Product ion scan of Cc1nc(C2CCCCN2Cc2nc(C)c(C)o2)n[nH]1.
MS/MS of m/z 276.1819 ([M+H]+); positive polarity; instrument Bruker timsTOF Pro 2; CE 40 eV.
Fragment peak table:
- TALL [> 30 %]: 110.0606 [C6H8NO+] / 136.0875 [C7H10N3+] / 150.1034 [C8H12N3+] / 179.1297 [C9H15N4+]
- MEDIUM [5–30 %]: 82.0656 [C5H8N+] / 84.0560 [C3H6N3+] / 84.0812 [C5H10N+] / 96.0812 [C6H10N+] / 98.0718 [C4H8N3+] / 148.0876 [C8H10N3+] / 162.1027 [C9H12N3+]
- SHORT [≤ 5 %]: 122.0717 [C6H8N3+]
